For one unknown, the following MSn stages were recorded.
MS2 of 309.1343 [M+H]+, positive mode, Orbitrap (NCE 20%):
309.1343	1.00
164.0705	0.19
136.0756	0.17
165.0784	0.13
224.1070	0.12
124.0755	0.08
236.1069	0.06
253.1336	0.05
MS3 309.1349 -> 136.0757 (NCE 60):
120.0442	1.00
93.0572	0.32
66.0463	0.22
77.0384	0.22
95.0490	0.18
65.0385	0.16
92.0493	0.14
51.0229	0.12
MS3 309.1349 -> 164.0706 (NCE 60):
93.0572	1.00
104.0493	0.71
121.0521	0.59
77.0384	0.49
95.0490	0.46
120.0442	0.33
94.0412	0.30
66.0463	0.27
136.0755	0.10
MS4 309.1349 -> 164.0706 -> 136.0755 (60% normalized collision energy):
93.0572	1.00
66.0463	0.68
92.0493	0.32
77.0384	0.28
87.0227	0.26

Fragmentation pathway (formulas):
C17H17N4O2+ -(C9H7N3O)-> C8H10NO+
C17H17N4O2+ -(C8H7N3)-> C9H10NO2+ -(CO)-> C8H10NO+
1. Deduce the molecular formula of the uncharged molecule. C17H16N4O2
2. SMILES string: COc1ccccc1NC(=O)Cn1cc(-c2ccccc2)nn1
